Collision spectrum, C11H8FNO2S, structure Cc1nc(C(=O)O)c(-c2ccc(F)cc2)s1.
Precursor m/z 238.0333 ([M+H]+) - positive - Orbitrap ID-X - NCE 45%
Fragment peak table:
58.995 <7>  107.029 <7>  134.040 <4>  151.001 <100>  177.004 <2> [C9H4FNS+]  178.996 <7>  192.028 <6> [C10H7FNS+]  220.023 <5> [C11H7FNOS+]  238.033 <19> [C11H9FNO2S+]
